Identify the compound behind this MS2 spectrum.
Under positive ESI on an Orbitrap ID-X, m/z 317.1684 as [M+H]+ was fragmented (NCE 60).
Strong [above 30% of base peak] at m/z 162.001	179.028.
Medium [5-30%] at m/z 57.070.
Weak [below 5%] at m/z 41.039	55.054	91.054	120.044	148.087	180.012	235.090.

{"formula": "C18H24N2OS", "smiles": "CCCCSc1nc2ccccc2c(=O)n1C1CCCCC1", "name": "2-(butylsulfanyl)-3-cyclohexylquinazolin-4(3H)-one"}
